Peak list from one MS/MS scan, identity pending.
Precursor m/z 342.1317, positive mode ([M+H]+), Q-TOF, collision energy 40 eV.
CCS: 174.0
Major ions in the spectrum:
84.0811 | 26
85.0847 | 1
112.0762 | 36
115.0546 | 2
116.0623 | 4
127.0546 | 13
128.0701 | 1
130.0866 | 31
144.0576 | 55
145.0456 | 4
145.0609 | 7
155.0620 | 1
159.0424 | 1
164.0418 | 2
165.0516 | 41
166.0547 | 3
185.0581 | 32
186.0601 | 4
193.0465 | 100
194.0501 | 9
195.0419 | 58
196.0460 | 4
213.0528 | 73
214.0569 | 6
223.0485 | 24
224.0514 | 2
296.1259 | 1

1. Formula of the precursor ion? C17H19F3NO3+
2. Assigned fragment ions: 213.0528 C11H8F3O+; 195.0419 C11H6F3+; 193.0465 C11H7F2O+; 165.0516 C10H7F2+; 112.0762 C6H10NO+
3. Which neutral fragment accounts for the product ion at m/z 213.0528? C6H11NO2
4. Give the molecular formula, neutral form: C17H18F3NO3
5. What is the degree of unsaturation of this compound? 8
6. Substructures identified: carboxylic acid; amide; benzene ring; piperidine; trifluoromethyl
7. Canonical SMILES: O=C(O)C1CCCN(C(=O)C2CC2c2cccc(C(F)(F)F)c2)C1
